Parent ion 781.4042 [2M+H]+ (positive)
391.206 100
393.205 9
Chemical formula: C21H30N2O3S. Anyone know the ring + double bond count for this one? 8. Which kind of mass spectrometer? Bruker timsTOF Pro 2. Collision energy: 20 eV. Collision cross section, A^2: 275.6.
